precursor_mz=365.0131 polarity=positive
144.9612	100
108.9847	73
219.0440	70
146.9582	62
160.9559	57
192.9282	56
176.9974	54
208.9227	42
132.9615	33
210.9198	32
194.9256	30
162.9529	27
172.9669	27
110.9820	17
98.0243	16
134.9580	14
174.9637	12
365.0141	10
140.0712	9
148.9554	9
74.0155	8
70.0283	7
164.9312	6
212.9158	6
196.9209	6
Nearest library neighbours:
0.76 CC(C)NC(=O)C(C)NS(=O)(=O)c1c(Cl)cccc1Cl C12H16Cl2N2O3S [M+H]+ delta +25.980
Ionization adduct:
[M+H]+
Formulas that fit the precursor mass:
C13H14Cl2N2O4S (+1.9 ppm), C11H16Cl2F2N2OS2 (+2.5 ppm), C13H8ClF3N2O5 (-4.3 ppm), C7H14ClF4N2O4PS (+6.0 ppm), C16H10ClFN2O3S (-7.3 ppm); 170 CHNOPSFCl formulas within 10 ppm
Which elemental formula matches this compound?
C13H14Cl2N2O4S
For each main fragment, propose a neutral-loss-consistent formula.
219.0440 C7H11N2O4S+; 144.9612 C6H3Cl2+; 108.9847 C6H2Cl+
functional_groups:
imide, sulfonamide, benzene ring, aryl chloride
Q: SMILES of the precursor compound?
CC(C)N1C(=O)CC(NS(=O)(=O)c2c(Cl)cccc2Cl)C1=O
Instrument:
Bruker timsTOF Pro 2
CE:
stepped 20/40/60 eV
CCS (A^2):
173.0
